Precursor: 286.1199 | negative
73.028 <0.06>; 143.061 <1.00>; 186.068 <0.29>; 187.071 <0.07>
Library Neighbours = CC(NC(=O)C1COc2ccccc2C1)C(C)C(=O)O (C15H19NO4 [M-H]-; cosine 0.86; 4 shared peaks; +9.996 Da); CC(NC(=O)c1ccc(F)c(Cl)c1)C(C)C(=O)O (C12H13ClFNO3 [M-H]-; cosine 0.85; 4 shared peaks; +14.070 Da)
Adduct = [M-H]-
Formula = C15H17N3O3
Fragments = 186.068 C10H8N3O-; 143.061 C9H7N2-; 73.028 C3H5O2-
Rdbe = 9
Smiles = CC(NC(=O)c1ccc(-n2ccnc2)cc1)C(C)C(=O)O
Instrument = Bruker timsTOF Pro 2
Collision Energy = 40 eV
Ccs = 174.7
